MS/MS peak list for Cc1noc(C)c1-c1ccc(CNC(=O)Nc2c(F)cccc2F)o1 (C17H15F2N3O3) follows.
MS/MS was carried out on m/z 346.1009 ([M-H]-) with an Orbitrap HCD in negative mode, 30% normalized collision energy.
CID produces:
strong (>30%): 128.0310
medium (5-30%): 151.0304 164.0708 191.0817
weak (<5%): 41.9980 122.0604 150.0226 150.0552 160.0559
